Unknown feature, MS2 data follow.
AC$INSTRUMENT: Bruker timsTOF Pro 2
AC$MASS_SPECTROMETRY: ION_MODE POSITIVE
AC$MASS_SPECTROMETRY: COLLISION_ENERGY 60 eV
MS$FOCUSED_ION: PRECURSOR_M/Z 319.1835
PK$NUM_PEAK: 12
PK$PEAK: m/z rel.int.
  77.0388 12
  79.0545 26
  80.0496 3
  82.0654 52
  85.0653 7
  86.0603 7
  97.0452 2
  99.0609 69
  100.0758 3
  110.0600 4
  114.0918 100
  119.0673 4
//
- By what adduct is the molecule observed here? [M+H]+
- Provide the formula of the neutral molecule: C15H24F2N2O3
- Propose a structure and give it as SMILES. CNC(=O)C1(COC)CCCN1C(=O)C1CCC(F)(F)CC1
